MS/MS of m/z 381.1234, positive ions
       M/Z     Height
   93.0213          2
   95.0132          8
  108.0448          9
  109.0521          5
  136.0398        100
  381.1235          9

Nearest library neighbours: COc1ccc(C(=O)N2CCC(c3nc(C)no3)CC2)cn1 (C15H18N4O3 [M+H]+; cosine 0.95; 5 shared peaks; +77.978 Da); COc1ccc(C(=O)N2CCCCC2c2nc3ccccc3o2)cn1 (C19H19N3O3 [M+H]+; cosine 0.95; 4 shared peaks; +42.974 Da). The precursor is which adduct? [M+H]+. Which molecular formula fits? C16H20N4O5S. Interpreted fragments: 136.0398 C7H6NO2+, 108.0448 C6H6NO+. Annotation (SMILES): o1nc(C)c(S(=O)(=O)N2CCN(C(=O)c3ccc(OC)nc3)CC2)c1C. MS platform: Bruker timsTOF Pro 2. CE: stepped 20/40/60 eV. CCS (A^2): 187.5.
